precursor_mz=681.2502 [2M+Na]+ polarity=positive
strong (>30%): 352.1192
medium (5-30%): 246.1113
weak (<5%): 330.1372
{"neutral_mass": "329.1297", "formula": "C15H23NO5S", "precursor_ion": "C30H46N2NaO10S2+", "fragments": "352.1192 C15H23NNaO5S+", "smiles": "CC(C)(C(=O)N1CCC2(C(=O)O)CCCC12)S(=O)(=O)C1CC1", "name": "rac-(3aR,6aS)-1-[2-(cyclopropanesulfonyl)-2-methylpropanoyl]-octahydrocyclopenta[b]pyrrole-3a-carboxylic acid", "instrument": "Bruker timsTOF Pro 2", "collision_energy": "stepped 20/40/60 eV", "ccs": "239.2"}
